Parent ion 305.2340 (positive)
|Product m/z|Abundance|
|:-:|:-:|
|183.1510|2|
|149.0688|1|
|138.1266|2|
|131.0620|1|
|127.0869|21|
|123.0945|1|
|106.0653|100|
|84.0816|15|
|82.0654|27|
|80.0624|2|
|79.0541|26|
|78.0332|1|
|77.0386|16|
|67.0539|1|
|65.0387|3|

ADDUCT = [M+H]+
NEUTRAL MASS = 304.2263
FORMULA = C17H28N4O
FRAGMENTS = 127.0869 C6H11N2O+, 106.0653 C7H8N+, 84.0816 C5H10N+, 82.0654 C5H8N+, 79.0541 C6H7+, 77.0386 C6H5+, 65.0387 C5H5+
GROUPS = tertiary amine, urea, pyridine, pyrrolidine
SMILES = C(=O)(NCc1ncccc1C)NCC1CCN(CC(C)C)C1
INSTRUMENT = Bruker timsTOF Pro 2
COLLISION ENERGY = 60 eV
CCS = 175.0
